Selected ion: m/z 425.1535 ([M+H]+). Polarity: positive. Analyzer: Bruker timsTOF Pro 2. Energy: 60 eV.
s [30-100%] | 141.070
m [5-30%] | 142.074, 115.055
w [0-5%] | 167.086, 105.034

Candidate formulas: C23H24N2O4S (+1.3 ppm), C12H25Cl2F3N8O (-4.3 ppm), C15H20F4N6O4 (-4.7 ppm), C14H24N4O11 (+4.9 ppm), C16H26F5O5P (+5.7 ppm); 208 CHNOPSFCl formulas within 10 ppm
What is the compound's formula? C23H24N2O4S
Ion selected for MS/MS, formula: C23H25N2O4S+
Structure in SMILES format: CCNS(=O)(=O)c1cccc(C(=O)N2CC(OCc3cccc4ccccc34)C2)c1
